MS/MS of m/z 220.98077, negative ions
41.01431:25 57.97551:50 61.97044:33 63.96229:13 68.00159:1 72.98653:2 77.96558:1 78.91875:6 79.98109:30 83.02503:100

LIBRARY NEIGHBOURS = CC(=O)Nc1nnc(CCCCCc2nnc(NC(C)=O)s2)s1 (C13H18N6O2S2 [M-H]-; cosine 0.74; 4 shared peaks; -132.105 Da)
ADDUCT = [M-H]-
FORMULA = C4H6N4O3S2
NAME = acetazolamide
SMILES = CC(=O)Nc1nnc(S(N)(=O)=O)s1
INSTRUMENT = Orbitrap ID-X
COLLISION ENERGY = 60% (normalized)
